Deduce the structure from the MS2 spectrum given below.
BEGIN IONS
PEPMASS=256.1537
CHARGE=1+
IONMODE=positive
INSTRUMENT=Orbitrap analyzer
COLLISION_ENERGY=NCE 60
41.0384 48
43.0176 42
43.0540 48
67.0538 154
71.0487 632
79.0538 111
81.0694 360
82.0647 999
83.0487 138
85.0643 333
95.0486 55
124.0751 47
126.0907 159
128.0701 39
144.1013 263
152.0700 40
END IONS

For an [M+H]+ ion, the uncharged species has mass 256.1537 - 1.0073 = 255.1464 Da.
Entry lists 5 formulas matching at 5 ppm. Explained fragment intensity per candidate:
C7H22N5O3P +1.6 ppm, 41%
C13H21NO4 -2.5 ppm, 100%
C14H22FNS +2.8 ppm, 50%
Result: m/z 71.0487 explained (C4H7O+, C13H21NO4); not explained (C14H22FNS).
Looks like C13H21NO4 is the answer: fragments fit, -2.5 ppm, RDBE 4.
Sub-formulas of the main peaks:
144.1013 C7H14NO2+, loss of C6H8O2
126.0907 C7H12NO+, loss of C6H10O3
85.0643 C5H9O+, loss of C8H13NO3
82.0647 C5H8N+, loss of C8H14O4
81.0694 C6H9+, loss of C7H13NO4
71.0487 C4H7O+, loss of C9H15NO3
67.0538 C5H7+, loss of C8H15NO4
Structural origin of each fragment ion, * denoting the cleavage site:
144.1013 *N1CCC(CC(=O)O)CC1
85.0643 *CC1CCCO1
82.0647 *C1CCN(*)CC1
71.0487 *C1CCCO1
So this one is 2-{1-[2-(oxolan-2-yl)acetyl]piperidin-4-yl}acetic acid, C13H21NO4, with SMILES C1COC(CC(=O)N2CCC(CC(=O)O)CC2)C1.
